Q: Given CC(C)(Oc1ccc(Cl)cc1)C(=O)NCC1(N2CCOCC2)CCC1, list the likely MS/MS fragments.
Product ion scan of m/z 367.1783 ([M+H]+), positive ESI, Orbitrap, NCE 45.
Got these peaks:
x 84.0804, h 11, ion C5H10N+
x 88.0753, h 15, ion C4H10NO+
x 124.1117, h 10, ion C8H14N+
x 140.1066, h 100, ion C8H14NO+
x 153.1144, h 78, ion C9H15NO+
x 154.1222, h 9, ion C9H16NO+
x 169.0413, h 8, ion C9H10ClO+
x 240.1832, h 10, ion C13H24N2O2+
